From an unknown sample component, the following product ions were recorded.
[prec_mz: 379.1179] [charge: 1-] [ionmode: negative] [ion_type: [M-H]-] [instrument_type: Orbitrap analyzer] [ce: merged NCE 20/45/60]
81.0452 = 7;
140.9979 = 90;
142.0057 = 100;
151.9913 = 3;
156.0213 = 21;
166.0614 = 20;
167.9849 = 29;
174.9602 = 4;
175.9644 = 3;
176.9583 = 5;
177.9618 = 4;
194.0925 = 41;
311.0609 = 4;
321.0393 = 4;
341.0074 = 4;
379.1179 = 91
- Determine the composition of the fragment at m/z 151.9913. C7H3ClNO-
- What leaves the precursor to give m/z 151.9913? C10H17N3O3
- Formula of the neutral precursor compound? C17H21ClN4O4
- SMILES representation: COc1ccc(Cl)cc1NC(=O)CN1CCC2(CC1)NC(=O)N(C)C2=O
